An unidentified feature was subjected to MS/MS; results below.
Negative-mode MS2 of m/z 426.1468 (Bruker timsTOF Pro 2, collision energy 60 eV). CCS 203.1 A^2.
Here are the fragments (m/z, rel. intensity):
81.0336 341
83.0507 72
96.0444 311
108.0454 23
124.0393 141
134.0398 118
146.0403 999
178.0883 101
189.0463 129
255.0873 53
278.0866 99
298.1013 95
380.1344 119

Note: [M+HCOO]- assumed; M = 426.1468 - 44.9982 = 381.1486 Da.
How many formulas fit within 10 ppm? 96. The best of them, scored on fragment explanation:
C11H18F3N9O3 +0.3 ppm, 100%
C17H19N9S +0.5 ppm, 100%
C21H20FN3O3 -0.7 ppm, 100%
C13H24FN5O5S +1.0 ppm, 100%
Coverage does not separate C21H20FN3O3 from C17H19N9S; the formula is C21H20FN3O3 (-0.7 ppm, RDBE 13).
Working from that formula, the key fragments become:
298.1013 C16H13FN3O2-, loss of C6H8O3
146.0403 C9H5FN-, loss of C13H16N2O5
124.0393 C6H6NO2-, loss of C16H15FN2O3
96.0444 C5H6NO-, loss of C17H15FN2O4
83.0507 C5H7O-, loss of C17H14FN3O4
81.0336 C5H5O-, loss of C17H16FN3O4
Possible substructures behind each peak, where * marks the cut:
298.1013 *C(=O)NC1CCN(C(=O)c2cnc3ccc(F)cc3c2)CC1
146.0403 *c1cnc2ccc(F)cc2c1
124.0393 *NC(=O)c1ccoc1C
83.0507 *c1ccoc1C
Annotated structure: N-[1-(6-fluoroquinoline-3-carbonyl)piperidin-4-yl]-2-methylfuran-3-carboxamide (C21H20FN3O3), Cc1occc1C(=O)NC1CCN(C(=O)c2cnc3ccc(F)cc3c2)CC1
Alternative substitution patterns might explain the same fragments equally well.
